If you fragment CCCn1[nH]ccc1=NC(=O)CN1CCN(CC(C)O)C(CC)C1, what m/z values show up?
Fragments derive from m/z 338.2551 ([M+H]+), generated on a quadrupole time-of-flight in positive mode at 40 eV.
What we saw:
[
{70.065, 15%} <C4H8N+>
{84.081, 19%} <C5H10N+>
{86.096, 18%} <C5H12N+>
{98.097, 8%} <C6H12N+>
{100.076, 26%} <C5H10NO+>
{102.092, 27%} <C5H12NO+>
{111.092, 35%} <C6H11N2+>
{112.112, 23%} <C7H14N+>
{125.108, 9%} <C7H13N2+>
{126.103, 10%} <C6H12N3+>
{126.115, 18%} <C7H14N2+>
{128.108, 8%} <C7H14NO+>
{156.126, 88%}
{167.154, 9%} <C10H19N2+>
{184.100, 9%}
{185.165, 100%} <C10H21N2O+>
]
CCS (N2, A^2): 187.9
